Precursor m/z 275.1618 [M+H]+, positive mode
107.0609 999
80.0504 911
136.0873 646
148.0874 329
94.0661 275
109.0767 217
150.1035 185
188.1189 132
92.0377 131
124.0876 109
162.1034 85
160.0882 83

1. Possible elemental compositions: C13H18N6O (+1.1 ppm), C11H23N4O2P (-4.9 ppm), C15H24F2S (-7.9 ppm), C17H22O3 (-8.6 ppm); 14 CHNOPSFCl formulas within 10 ppm
2. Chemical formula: C13H18N6O
3. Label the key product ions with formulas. 136.0873 C7H10N3+, 107.0609 C6H7N2+, 80.0504 C5H6N+
4. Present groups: alcohol; pyrrolidine; pyrimidine
5. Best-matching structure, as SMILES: Cc1cnc(N2CCC(O)(Cn3ccnn3)C2)nc1C
6. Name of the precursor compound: 1-(4,5-dimethylpyrimidin-2-yl)-3-[(1H-1,2,3-triazol-1-yl)methyl]pyrrolidin-3-ol
7. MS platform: Bruker timsTOF Pro 2
8. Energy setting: 60 eV
9. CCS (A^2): 159.6
